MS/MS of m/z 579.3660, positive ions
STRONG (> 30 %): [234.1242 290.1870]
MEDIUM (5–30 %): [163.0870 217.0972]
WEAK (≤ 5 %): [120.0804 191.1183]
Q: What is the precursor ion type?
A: [2M+H]+
Q: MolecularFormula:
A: C16H23N3O2
Q: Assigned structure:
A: CN1CCC(Nc2ccc(C(=O)NC(C)(C)C)cc2)C1=O
Q: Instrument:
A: Bruker timsTOF Pro 2
Q: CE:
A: stepped 20/40/60 eV
Q: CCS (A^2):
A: 246.3
